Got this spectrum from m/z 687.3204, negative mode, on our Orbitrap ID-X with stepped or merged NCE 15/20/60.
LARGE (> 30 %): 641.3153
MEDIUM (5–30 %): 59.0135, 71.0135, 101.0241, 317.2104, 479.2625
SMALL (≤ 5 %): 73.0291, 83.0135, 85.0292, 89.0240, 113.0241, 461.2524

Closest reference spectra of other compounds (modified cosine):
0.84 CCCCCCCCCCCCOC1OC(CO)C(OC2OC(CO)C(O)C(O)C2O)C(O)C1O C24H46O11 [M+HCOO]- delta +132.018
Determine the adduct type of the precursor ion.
[M+HCOO]-
What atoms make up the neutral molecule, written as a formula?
C32H50O13
Which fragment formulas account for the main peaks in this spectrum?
641.3153 C32H49O13-; 479.2625 C26H39O8-; 317.2104 C20H29O3-; 71.0135 C3H3O2-; 59.0135 C2H3O2-
Neutral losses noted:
CH2O2 (formic acid from the adduct) to 641.3153
What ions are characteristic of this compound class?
113.0241 = hexuronic-acid or hexose ring fragment, 59.0135 = acetate or sugar cross-ring ion
DBE:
8
Canonical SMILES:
C=C1CC23CCC4C(C)(C(=O)O)CCCC4(C)C2CCC1(OC1OC(CO)C(O)C(O)C1OC1OC(CO)C(O)C(O)C1O)C3
Name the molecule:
Steviolbioside
It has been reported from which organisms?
Stevia rebaudiana
